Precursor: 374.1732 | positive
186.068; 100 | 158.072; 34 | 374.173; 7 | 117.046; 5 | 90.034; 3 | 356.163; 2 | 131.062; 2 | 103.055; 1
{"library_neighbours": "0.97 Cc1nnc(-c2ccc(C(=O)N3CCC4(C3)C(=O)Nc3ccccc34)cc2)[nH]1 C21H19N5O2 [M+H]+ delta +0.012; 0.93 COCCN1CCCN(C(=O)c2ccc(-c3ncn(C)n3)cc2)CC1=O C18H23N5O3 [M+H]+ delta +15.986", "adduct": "[M+H]+", "formula": "C20H19N7O", "smiles": "O=C(Nc1ccccc1-c1nc(CC)n[nH]1)c1ccc(-c2nnc(C)[nH]2)cc1", "instrument": "Bruker timsTOF Pro 2", "collision_energy": "20/40/60 eV combined", "ccs": "197.8"}
